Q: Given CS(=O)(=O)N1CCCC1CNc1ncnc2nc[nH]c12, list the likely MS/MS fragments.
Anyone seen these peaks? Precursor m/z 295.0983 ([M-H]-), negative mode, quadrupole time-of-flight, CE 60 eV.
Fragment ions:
intense at m/z 158.0473 [C7H4N5-] 146.0472 [C6H4N5-] 133.0396 132.0318 [C5H2N5-] 118.0281 117.0206 [C5HN4-].
moderate at m/z 217.1206 [C10H13N6-] 186.0787 [C9H8N5-] 172.0629 [C8H6N5-] 160.0623 [C7H6N5-] 119.0359 [C5H3N4-] 107.0367 106.0287 93.9971 [CH4NO2S-] 92.0259 90.0098 78.9745 [HNO2S-].
faint at m/z 215.1050 [C10H11N6-] 148.0624 [C6H6N5-] 144.0297.
Collision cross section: 163.8
